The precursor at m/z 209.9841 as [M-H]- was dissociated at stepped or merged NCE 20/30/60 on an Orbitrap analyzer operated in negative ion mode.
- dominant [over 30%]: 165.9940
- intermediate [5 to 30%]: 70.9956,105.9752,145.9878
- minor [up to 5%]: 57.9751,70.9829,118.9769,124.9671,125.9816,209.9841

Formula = C6H4F3NO2S
Smiles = O=C(O)Cc1nc(C(F)(F)F)cs1
